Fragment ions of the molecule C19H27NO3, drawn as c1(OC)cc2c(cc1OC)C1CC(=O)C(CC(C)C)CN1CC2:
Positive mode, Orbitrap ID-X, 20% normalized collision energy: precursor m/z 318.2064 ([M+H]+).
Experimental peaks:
big peaks [over 30%]: m/z 220.134 [C13H18NO2+] 318.207 [C19H28NO3+]
mid-size peaks [5 to 30%]: m/z 165.091 [C10H13O2+]
small peaks [up to 5%]: m/z 219.102 [C13H15O3+]
